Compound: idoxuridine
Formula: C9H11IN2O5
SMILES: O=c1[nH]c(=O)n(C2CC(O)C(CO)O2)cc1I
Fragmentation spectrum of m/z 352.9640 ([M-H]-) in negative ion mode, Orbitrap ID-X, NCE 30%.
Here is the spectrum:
            m/z intensidade [%]      atribuição
        41.9983             100            CNO-
       126.9048              86              I-
       182.0453               2        C8H8NO4-
       219.9260               6
       236.9160               6      C4H2IN2O2-
       262.9316               2      C6H4IN2O2-
       352.9629              10     C9H10IN2O5-
